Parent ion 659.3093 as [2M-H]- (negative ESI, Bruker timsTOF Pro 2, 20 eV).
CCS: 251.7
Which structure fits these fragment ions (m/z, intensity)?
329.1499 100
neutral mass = 330.1580
formula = C18H22N2O4
precursor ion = C36H43N4O8-
fragments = 329.1499 C18H21N2O4-
